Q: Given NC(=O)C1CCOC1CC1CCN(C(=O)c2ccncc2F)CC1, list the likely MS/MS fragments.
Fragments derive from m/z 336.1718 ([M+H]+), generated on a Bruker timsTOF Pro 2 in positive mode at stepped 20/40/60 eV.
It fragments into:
+++ (30-100%): 98.0403, 124.0197, 319.1457, 336.1723
++ (5-30%): 69.0340, 91.0546, 93.0706, 96.0250, 105.0699, 205.0775, 251.1197, 318.1611
CCS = 177.4
